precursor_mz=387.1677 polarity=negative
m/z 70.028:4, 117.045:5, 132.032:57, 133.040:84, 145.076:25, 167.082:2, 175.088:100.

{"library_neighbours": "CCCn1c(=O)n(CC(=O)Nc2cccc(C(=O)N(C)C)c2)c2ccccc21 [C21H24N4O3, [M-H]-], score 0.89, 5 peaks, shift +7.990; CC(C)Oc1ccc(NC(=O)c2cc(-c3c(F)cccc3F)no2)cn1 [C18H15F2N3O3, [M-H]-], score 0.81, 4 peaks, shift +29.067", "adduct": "[M-H]-", "formula": "C19H24N4O5", "fragments": "175.088 C10H11N2O-; 145.076 C9H9N2-; 133.040 C7H5N2O-", "smiles": "C1CNC(=O)C(CC(=O)O)N1C(=O)CCn1c(=O)n(CCC)c2ccccc21", "instrument": "Bruker timsTOF Pro 2", "collision_energy": "60 eV", "ccs": "203.1"}
